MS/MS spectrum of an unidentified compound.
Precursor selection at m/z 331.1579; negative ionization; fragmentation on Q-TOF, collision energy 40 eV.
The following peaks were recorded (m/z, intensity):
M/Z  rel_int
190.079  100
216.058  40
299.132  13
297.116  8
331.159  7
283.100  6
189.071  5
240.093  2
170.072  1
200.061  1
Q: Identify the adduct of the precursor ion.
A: [M-H]-
Q: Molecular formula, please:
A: C17H21FN4O2
Q: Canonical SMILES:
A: COC1CC(C(=O)Nc2cc(-c3cc(C)ccc3F)n[nH]2)N(C)C1
